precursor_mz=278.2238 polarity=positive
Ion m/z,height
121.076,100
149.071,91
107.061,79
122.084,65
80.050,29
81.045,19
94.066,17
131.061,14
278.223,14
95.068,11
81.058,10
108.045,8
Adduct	[M+H]+
Neutral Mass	277.2154
Formula	C16H27N3O
Smiles	CCCCN(CCCC)C(=O)C1CC1c1cncn1C
Instrument	Bruker timsTOF Pro 2
Collision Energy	40 eV
